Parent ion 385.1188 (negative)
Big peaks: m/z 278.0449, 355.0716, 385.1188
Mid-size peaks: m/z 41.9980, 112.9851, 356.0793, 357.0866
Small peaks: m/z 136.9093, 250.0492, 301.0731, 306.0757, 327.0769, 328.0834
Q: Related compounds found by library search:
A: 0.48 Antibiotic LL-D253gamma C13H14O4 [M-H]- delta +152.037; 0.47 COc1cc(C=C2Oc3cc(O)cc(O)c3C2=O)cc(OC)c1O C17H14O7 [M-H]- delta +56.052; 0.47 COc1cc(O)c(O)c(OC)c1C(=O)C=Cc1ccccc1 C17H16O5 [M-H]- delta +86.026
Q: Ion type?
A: [M-H]-
Q: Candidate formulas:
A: C21H20F2N2OS (-0.9 ppm), C23H18N2O4 (-1.5 ppm), C16H23FN4O2S2 (+3.7 ppm), C9H23F4N6O2PS (-4.2 ppm); 71 CHNOPSFCl formulas within 5 ppm
Q: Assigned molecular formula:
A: C23H18N2O4
Q: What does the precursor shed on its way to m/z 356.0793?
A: C2H5
Q: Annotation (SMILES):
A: CCOc1ccccc1-c1cc(=O)c2ccc(NC(=O)c3ccncc3)cc2o1
Q: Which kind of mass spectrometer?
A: Orbitrap ID-X
Q: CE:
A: 45% (normalized)
